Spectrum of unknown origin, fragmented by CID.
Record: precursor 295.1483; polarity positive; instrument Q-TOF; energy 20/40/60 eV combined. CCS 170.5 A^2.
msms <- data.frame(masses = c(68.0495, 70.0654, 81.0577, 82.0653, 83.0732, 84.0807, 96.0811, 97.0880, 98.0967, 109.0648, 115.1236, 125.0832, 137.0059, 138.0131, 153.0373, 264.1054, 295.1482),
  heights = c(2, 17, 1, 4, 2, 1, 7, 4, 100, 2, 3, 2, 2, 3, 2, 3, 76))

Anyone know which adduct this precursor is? [M+H]+. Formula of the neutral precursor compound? C15H22N2O2S. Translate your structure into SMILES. C1C(NC(=O)CSc2cccc(OC)c2)CCCN1C.
